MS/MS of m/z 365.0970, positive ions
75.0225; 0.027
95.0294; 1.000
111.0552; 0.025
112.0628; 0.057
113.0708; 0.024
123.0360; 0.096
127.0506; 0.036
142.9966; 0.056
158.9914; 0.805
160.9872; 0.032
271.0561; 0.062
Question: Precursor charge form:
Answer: [M+H]+
Question: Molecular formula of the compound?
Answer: C17H17FN2O4S
Question: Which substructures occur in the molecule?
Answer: sulfonamide, carbamate, benzene ring, piperazine, aryl fluoride
Question: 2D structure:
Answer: O=C(Oc1ccccc1)N1CCN(S(=O)(=O)c2ccc(F)cc2)CC1
Question: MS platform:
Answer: Bruker timsTOF Pro 2
Question: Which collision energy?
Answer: 40 eV
Question: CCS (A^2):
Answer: 179.7
